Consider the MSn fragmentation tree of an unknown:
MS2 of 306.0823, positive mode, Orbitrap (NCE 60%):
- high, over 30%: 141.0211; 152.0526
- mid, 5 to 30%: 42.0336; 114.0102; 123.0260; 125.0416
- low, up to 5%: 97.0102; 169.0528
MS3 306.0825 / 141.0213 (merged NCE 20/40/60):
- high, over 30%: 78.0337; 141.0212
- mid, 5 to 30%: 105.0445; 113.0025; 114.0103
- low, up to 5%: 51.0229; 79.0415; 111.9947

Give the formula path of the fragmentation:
C15H17ClN3S+, minus C9H11NS gives C6H6ClN2+
Which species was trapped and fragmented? [M+H]+. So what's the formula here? C15H16ClN3S. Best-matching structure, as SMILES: Clc1cnccc1N1CC(N2CCc3sccc3C2)C1.
